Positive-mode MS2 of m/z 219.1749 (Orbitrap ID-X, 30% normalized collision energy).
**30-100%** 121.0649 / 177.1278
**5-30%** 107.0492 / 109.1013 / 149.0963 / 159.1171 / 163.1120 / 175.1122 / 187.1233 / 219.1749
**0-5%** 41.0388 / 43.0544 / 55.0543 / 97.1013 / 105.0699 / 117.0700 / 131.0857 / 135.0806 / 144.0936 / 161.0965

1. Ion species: [M+H]+
2. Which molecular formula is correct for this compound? C15H22O
3. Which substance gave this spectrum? Aristolone
4. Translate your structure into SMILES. CC1CCCC2=CC(=O)C3C(C3(C)C)C21C
